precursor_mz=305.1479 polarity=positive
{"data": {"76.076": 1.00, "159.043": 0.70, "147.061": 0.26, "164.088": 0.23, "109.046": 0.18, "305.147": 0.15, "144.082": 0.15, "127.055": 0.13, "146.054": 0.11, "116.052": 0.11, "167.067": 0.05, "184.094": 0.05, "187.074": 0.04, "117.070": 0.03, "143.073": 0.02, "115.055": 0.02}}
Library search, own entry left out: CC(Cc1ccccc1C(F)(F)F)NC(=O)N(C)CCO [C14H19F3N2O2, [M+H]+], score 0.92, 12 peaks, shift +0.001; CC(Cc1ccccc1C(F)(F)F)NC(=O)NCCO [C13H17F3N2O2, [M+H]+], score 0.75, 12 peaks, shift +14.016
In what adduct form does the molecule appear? [M+H]+
Formula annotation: C14H19F3N2O2
Which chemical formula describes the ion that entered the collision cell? C14H20F3N2O2+
What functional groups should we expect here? alcohol; urea; benzene ring; trifluoromethyl
Structure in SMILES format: CC(CO)NC(=O)NC(C)Cc1ccccc1C(F)(F)F
Which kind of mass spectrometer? Bruker timsTOF Pro 2
Which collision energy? stepped 20/40/60 eV
CCS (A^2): 161.0
